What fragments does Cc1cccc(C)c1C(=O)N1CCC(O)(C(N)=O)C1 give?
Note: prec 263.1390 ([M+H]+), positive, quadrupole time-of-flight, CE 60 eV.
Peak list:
# ProductMz	norm. int.	label
77.040	66	C6H5+
79.055	46
103.055	46	C8H7+
105.071	100	C8H9+
133.065	5	C9H9O+
CCS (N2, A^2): 157.3
